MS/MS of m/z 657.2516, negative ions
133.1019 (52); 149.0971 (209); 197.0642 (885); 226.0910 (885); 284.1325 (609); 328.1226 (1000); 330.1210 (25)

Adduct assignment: [2M-H]-. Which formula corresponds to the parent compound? C15H23NO5S. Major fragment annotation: 328.1226 C15H22NO5S-; 284.1325 C14H22NO3S-; 226.0910 C11H16NO2S-; 197.0642 C10H13O2S-; 149.0971 C10H13O-; 133.1019 C10H13-. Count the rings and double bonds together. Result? 5. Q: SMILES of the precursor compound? Cc1cc(C)c(S(=O)(=O)N(C)C(C)CO)c(C)c1CC(=O)O. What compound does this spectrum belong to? 2-{3-[(1-hydroxypropan-2-yl)(methyl)sulfamoyl]-2,4,6-trimethylphenyl}acetic acid. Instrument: Bruker timsTOF Pro 2. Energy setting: 20/40/60 eV combined. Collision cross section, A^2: 242.2.
